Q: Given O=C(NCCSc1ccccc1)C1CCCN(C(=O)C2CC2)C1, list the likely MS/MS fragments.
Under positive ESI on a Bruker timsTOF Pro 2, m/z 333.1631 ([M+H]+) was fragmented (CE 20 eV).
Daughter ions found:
TALL, above 30% of base peak: 180.103 [C10H14NO2+],333.164 [C18H25N2O2S+] | MEDIUM, 5-30%: 137.043 [C8H9S+],152.108 [C9H14NO+],223.145 [C12H19N2O2+],265.138 [C14H21N2OS+] | SHORT, below 5%: 84.081 [C5H10N+],112.076 [C6H10NO+]
Collision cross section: 178.8
